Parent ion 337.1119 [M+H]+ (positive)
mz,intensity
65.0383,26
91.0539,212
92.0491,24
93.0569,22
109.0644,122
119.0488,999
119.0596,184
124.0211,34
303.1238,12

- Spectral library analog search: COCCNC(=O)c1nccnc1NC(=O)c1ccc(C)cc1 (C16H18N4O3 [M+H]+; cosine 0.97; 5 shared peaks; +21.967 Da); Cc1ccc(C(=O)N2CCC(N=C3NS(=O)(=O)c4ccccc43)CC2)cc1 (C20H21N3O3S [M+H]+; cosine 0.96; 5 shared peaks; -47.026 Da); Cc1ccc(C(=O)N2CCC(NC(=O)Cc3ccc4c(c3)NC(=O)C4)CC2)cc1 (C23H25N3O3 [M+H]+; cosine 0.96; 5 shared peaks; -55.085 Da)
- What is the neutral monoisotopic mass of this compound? 336.1045
- Deduce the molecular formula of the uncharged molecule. C18H16N4OS
- Structure, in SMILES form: Cc1ccc(C(=O)Nc2ccc(SCc3cccnc3)nn2)cc1
- Instrument: Orbitrap ID-X
- Which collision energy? 60% (normalized)
